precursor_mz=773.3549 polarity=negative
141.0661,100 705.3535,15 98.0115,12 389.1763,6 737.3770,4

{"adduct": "[M+Cl]-", "formula": "C40H50N8O6", "neutral_losses": "ClH (hydrogen chloride) to 737.3770", "class": "Amino acids, peptides, and analogues", "groups": "amide; methoxy; carbamate; benzene ring; pyrrolidine; imidazole", "smiles": "CC(C)C(NC(=O)OC)C(=O)N1CCCC1c1ncc(-c2ccc(-c3ccc(-c4cnc(C5CCCN5C(=O)C(NC(=O)OC)C(C)C)[nH]4)cc3)cc2)[nH]1", "name": "Daclatasvir", "instrument": "Orbitrap ID-X", "collision_energy": "stepped or merged NCE 15/20/60"}
